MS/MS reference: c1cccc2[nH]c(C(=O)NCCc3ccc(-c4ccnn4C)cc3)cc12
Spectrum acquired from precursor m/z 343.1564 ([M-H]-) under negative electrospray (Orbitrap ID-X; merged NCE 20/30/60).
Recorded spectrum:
LARGE (> 30 %): 159.0554 [C9H7N2O-] | MEDIUM (5–30 %): 41.9980 [CNO-], 116.0499 [C8H6N-], 156.0684 [C10H8N2-], 171.0918 [C11H11N2-], 343.1552 [C21H19N4O-]
